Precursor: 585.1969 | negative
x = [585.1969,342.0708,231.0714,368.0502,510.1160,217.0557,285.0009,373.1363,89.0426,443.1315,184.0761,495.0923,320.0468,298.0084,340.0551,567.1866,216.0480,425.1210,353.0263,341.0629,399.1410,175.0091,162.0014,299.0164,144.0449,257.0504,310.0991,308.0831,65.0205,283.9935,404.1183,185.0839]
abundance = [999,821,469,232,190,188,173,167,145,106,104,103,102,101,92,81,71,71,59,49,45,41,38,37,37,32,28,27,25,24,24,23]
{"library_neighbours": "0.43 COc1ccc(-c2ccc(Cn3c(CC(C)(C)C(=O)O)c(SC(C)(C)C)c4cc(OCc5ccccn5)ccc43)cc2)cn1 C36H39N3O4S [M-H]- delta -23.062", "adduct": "[M-H]-", "candidate_formulas": "C18H32ClF5N8O6 (-2.0 ppm), C33H35N2O4PS (-2.3 ppm), C34H35ClN2O3S (-2.6 ppm), C32H29ClF2N6O (-3.0 ppm), C24H35F5N4O3S2 (-4.9 ppm); 351 CHNOPSFCl formulas within 5 ppm", "formula": "C34H35ClN2O3S", "fragments": "567.1866 C34H32ClN2O2S-; 342.0708 C19H17ClNOS-; 89.0426 C4H9S-", "rdbe": "18", "smiles": "CC(C)(C)Sc1c(CC(C)(C)C(=O)O)n(Cc2ccc(Cl)cc2)c2ccc(OCc3ccc4ccccc4n3)cc12", "name": "Quiflapon", "instrument": "Orbitrap ID-X", "collision_energy": "stepped or merged NCE 20/30/60"}
